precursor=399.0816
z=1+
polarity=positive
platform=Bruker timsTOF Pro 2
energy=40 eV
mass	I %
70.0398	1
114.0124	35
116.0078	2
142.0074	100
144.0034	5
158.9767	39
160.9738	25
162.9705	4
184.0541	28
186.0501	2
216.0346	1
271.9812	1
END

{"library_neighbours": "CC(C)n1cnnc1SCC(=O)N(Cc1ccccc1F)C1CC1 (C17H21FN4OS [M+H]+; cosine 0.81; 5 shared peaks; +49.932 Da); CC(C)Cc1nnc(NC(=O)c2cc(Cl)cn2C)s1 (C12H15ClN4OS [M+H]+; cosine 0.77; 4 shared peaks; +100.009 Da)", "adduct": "[M+H]+", "neutral_mass": "398.0735", "formula": "C17H20Cl2N4OS", "rdbe": "9", "smiles": "CC(C)n1cnnc1SCC(=O)N(Cc1ccc(Cl)c(Cl)c1)C1CC1"}
